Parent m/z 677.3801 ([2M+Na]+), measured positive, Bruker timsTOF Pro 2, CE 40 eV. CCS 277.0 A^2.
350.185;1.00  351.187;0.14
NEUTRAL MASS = 327.1947
FORMULA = C19H25N3O2
FRAGMENTS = 350.185 C19H25N3NaO2+
